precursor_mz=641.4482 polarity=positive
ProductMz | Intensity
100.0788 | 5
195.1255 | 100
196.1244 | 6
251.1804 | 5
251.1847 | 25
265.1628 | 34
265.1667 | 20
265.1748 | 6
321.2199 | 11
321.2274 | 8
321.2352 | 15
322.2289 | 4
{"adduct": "[2M+H]+", "neutral_mass": "320.2212", "formula": "C17H28N4O2", "fragments": "265.1667 C13H21N4O2+; 251.1847 C13H23N4O+; 195.1255 C9H15N4O+", "smiles": "CC(C)COc1cncc(N2CCCN(C(=O)C(C)C)CC2)n1", "instrument": "Bruker timsTOF Pro 2", "collision_energy": "60 eV", "ccs": "258.6"}
